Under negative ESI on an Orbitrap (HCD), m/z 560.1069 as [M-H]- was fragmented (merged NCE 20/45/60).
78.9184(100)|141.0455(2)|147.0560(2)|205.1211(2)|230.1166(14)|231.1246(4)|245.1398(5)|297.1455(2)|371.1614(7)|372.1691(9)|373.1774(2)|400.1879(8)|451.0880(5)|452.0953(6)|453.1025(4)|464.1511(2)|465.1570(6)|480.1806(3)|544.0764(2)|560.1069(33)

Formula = C23H28BrN7O3S
Diagnostic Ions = 78.9184 = bromide
Groups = methoxy; tertiary amine; aniline nitrogen; sulfonamide; benzene ring; piperazine; pyrimidine
Smiles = CNS(=O)(=O)c1ccccc1Nc1nc(Nc2ccc(N3CCN(C)CC3)cc2OC)ncc1Br
Name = ALK inhibitor 1
